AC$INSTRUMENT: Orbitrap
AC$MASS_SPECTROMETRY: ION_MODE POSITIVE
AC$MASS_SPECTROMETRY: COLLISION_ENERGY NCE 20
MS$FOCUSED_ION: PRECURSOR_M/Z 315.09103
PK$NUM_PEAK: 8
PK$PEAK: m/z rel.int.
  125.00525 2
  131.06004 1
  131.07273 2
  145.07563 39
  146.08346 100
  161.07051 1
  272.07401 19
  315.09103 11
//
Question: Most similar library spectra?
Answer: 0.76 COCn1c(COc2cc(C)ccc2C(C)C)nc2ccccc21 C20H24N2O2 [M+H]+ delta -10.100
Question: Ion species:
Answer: [M+H]+
Question: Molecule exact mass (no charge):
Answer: 314.0837
Question: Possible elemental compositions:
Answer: C15H14N4O2S (0.0 ppm), C15H20ClO3P (-0.3 ppm), C14H16ClFN2O3 (+1.3 ppm), C23H10N2 (-2.1 ppm), C10H9F3N8O (-4.4 ppm); 30 CHNOPSFCl formulas within 5 ppm
Question: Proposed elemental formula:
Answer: C15H14N4O2S
Question: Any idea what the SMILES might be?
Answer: Cc1ccc(-n2nnnc2CS(=O)(=O)c2ccccc2)cc1
